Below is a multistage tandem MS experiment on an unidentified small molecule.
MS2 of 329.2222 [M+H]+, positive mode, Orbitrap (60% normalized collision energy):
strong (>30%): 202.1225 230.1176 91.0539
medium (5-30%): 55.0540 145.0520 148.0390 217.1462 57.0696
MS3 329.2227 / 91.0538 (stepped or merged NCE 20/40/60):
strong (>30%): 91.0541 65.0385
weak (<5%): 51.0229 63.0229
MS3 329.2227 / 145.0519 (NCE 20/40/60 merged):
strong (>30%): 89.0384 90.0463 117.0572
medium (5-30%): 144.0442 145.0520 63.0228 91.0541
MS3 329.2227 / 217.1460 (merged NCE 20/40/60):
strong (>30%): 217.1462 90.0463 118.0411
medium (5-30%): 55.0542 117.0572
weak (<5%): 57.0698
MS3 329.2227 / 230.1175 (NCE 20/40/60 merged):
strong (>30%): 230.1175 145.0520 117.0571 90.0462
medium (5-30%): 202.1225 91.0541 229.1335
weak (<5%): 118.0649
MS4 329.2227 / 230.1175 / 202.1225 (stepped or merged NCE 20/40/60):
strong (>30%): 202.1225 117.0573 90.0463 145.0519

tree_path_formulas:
C20H29N2O2+, minus C13H22N2O2 gives C7H7+
C20H29N2O2+, minus C11H22NO gives C9H7NO+
C20H29N2O2+, minus C6H13N gives C14H16NO2+, minus CO gives C13H16NO+
{"formula": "C20H28N2O2", "smiles": "CC(C)(C)C1COC(c2cccc(C3=NC(C(C)(C)C)CO3)c2)=N1", "name": "1,3-Bis((S)-4-(tert-butyl)-4,5-dihydrooxazol-2-yl)benzene"}
